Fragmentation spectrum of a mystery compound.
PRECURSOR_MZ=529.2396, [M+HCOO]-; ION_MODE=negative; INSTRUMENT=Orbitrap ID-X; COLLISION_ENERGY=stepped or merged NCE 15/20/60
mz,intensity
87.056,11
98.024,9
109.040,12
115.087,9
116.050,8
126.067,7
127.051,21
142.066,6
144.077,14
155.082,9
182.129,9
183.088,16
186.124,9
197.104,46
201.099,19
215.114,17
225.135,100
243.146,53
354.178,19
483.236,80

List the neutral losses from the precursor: CH2O2 (formic acid from the adduct) to 483.236. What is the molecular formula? C24H32N6O5. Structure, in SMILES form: c12ccccc1[nH]cc2CC1NC(=O)C(C)NC(=O)C(C(C)C)NC(=O)CNC(=O)C(C)NC1=O. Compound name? Segetalin b.
